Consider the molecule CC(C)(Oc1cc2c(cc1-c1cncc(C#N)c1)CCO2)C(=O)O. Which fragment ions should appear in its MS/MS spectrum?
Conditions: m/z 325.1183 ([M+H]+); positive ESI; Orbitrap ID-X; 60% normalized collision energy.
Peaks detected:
- strong: 237.0659
- medium: 209.0710, 239.0816
- weak: 59.0490, 169.0760, 192.0681, 193.0760, 238.0736
